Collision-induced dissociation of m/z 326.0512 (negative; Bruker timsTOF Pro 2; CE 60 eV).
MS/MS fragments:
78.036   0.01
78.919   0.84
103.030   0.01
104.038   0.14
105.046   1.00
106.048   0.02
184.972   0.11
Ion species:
[M-H]-
Deduce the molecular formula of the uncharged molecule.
C13H18BrN3O2
Canonical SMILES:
COCC1(NC(=O)Nc2ccnc(C)c2Br)CCC1
Compound:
1-(3-bromo-2-methylpyridin-4-yl)-3-[1-(methoxymethyl)cyclobutyl]urea
